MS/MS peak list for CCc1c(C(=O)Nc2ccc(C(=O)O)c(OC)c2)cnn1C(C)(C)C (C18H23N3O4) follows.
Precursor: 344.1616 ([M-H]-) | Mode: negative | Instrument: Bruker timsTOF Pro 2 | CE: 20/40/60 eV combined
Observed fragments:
{"mz": 95.0622, "i": 17} {"mz": 107.0384, "i": 26} {"mz": 122.0617, "i": 17} {"mz": 151.0280, "i": 5} {"mz": 151.1242, "i": 5} {"mz": 166.0508, "i": 12} {"mz": 288.1004, "i": 10} {"mz": 344.1624, "i": 100}
CCS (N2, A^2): 191.1
